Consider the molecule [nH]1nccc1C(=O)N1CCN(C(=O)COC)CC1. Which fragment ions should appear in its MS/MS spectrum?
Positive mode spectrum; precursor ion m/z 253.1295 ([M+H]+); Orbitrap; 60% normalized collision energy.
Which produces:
  m/z (Th)     Height
   45.0333       0.14
   56.0492       0.07
   67.0175       0.03
   70.0648       0.07
   84.0679       0.04
   87.0913       0.02
   94.0396       0.07
   95.0236       1.00
   99.0913       0.06
  109.0393       0.03
  113.0342       0.39
  116.0703       0.04
  138.0659       0.04
